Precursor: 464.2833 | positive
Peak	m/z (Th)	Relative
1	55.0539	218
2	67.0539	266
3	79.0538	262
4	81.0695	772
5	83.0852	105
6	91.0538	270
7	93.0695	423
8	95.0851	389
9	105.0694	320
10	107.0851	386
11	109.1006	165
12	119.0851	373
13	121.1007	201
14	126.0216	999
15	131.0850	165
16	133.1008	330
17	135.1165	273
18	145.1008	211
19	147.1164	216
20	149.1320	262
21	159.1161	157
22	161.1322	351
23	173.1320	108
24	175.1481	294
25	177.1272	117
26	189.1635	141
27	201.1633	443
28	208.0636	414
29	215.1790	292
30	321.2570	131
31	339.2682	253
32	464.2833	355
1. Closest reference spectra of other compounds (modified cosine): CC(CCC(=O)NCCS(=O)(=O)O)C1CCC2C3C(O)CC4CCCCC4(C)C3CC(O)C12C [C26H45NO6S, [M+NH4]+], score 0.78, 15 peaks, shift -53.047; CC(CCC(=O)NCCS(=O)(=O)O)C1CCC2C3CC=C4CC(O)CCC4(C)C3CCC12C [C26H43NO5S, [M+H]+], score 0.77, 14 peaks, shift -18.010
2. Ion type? [M+H-2H2O]+
3. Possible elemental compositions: C24H39F2N5O4 (+0.3 ppm), C26H45NO6S (+0.8 ppm), C18H41N7O9 (+1.2 ppm), C19H39F6N5O3 (+2.9 ppm), C30H37N5O2 (+4.9 ppm); 51 CHNOPSFCl formulas within 5 ppm
4. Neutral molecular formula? C26H45NO6S
5. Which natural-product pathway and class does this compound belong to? Terpenoids; Steroids; Cholane steroids
6. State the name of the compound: Taurodeoxycholic acid
7. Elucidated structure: CC(CCC(=O)NCCS(=O)(=O)O)C1CCC2C3CCC4CC(O)CCC4(C)C3CC(O)C12C
8. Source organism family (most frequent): Hominidae
9. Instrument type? Orbitrap ID-X
10. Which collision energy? stepped or merged NCE 20/30/60
